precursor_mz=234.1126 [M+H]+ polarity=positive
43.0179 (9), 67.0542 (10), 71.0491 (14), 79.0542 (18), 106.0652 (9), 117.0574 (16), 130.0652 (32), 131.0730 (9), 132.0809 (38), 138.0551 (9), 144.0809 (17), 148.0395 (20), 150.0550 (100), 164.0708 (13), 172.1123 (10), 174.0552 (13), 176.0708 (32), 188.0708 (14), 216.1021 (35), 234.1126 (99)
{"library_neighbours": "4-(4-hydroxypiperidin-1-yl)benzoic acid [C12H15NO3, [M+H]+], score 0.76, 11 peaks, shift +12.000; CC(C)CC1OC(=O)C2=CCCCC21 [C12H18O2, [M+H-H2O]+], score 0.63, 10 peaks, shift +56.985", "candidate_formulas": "C13H15NO3 (+0.6 ppm), C11H17F2NS (+1.5 ppm), C8H16ClN5O (+4.2 ppm), C7H16N5O2P (+5.0 ppm); 6 CHNOPSFCl formulas within 5 ppm", "formula": "C13H15NO3", "fragments": "216.1021 C13H14NO2+, 150.0550 C8H8NO2+, 132.0809 C9H10N+", "rdbe": "7", "smiles": "O=C(O)c1ccc(N2CC3CCC(C2)O3)cc1", "name": "4-{8-oxa-3-azabicyclo[3.2.1]octan-3-yl}benzoic acid", "instrument": "Orbitrap ID-X", "collision_energy": "45% (normalized)"}
